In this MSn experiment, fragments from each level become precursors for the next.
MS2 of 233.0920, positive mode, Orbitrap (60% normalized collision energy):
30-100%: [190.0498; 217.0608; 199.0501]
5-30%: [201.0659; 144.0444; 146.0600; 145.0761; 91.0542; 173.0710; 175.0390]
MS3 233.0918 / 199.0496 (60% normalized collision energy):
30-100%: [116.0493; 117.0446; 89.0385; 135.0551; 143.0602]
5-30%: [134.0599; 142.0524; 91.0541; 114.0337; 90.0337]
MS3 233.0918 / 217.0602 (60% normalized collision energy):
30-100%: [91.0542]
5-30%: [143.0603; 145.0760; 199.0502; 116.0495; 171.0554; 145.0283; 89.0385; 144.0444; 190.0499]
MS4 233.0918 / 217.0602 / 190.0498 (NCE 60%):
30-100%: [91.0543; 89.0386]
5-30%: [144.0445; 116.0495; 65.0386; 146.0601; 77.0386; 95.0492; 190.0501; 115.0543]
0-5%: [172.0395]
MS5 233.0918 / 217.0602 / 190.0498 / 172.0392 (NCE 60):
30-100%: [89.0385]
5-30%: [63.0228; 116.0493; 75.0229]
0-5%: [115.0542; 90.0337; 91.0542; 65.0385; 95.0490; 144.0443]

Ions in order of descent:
C12H13N2O3+, minus CH6O gives C11H7N2O2+
C12H13N2O3+, minus CH4 gives C11H9N2O3+, minus CHN gives C10H8NO3+, minus H2O gives C10H6NO2+
1. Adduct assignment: [M+H]+
2. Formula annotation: C12H12N2O3
3. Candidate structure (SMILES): COc1ccc(C(=O)O)cc1-c1ccnn1C
